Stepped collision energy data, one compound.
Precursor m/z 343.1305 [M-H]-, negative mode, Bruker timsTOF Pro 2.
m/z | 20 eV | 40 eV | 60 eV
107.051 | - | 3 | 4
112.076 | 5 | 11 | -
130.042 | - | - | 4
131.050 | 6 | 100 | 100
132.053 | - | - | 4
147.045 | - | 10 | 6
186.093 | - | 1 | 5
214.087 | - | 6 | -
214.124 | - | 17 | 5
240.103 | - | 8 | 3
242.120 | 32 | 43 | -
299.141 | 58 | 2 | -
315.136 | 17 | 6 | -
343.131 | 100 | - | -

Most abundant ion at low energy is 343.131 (C18H19N2O5-); at high energy it is 131.050 (C9H7O-).
{"formula": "C18H20N2O5", "smiles": "CNC(=O)C1CCC(C(=O)O)N(C(=O)c2coc3c(C)cccc23)C1", "name": "(2S,5S)-1-(7-methyl-1-benzofuran-3-carbonyl)-5-(methylcarbamoyl)piperidine-2-carboxylic acid"}
